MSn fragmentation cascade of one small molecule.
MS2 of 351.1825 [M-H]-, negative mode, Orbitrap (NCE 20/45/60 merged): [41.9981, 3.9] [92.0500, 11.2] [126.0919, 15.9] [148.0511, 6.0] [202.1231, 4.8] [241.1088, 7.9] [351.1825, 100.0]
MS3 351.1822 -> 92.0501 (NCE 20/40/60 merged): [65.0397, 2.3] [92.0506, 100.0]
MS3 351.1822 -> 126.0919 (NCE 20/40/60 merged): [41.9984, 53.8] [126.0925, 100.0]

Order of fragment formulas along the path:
C20H23N4O2- -(C14H17N3O2)-> C6H6N-
C20H23N4O2- -(C13H11N3O)-> C7H12NO-
{"formula": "C20H24N4O2", "smiles": "O=C(Nc1cc2n(n1)CCC2)c1cccc(NC(=O)C2CCCCC2)c1"}
